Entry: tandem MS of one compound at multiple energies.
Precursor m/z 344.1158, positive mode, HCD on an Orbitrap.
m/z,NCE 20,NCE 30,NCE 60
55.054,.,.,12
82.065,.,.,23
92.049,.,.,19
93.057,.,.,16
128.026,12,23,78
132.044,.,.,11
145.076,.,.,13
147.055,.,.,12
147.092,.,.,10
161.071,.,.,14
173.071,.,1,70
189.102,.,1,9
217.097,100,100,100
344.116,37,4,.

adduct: [M+H]+
formula: C18H18ClN3O2
smiles: O=C(Nc1cccc(N2CCCCC2=O)c1)Nc1ccccc1Cl
